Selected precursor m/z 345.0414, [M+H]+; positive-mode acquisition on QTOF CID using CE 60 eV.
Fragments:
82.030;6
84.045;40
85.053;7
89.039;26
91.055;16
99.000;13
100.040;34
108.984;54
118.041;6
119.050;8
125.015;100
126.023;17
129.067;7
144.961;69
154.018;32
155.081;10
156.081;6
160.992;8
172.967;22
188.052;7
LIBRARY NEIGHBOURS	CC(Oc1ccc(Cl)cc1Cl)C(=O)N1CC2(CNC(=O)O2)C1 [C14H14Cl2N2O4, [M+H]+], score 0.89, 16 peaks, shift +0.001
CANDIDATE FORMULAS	C14H14Cl2N2O4 (+3.1 ppm), C15H6F2N4O4 (-4.6 ppm), C11H18FO5PS2 (+7.0 ppm); 132 CHNOPSFCl formulas within 10 ppm
FORMULA	C14H14Cl2N2O4
FRAGMENTS	144.961 C6H3Cl2+; 125.015 C7H6Cl+; 108.984 C6H2Cl+
DIAGNOSTIC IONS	125.015 = chlorobenzyl
GROUPS	amide, carbamate, benzene ring, aryl chloride
SMILES	CC(Oc1ccc(Cl)c(Cl)c1)C(=O)N1CC2(CNC(=O)O2)C1
